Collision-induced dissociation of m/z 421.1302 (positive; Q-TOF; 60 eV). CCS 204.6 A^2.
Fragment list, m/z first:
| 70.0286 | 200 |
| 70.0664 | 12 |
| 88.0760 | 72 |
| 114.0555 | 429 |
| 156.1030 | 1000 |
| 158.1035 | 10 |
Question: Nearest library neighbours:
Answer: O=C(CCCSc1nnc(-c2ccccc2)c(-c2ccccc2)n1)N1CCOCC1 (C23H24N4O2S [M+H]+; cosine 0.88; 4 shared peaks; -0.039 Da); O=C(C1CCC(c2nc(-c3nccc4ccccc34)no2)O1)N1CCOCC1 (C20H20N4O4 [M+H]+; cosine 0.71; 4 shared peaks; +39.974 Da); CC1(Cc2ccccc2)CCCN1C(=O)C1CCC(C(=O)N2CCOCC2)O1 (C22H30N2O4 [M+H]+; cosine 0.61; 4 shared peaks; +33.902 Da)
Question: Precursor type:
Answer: [M+Na]+
Question: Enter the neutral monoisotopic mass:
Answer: 398.1413
Question: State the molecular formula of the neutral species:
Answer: C20H22N4O3S
Question: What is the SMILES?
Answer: C(CSc1nnc(-c2ccco2)n1-c1ccccc1)CC(=O)N1CCOCC1
Question: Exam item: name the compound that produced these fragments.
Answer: 4-{[5-(furan-2-yl)-4-phenyl-4H-1,2,4-triazol-3-yl]sulfanyl}-1-(morpholin-4-yl)butan-1-one
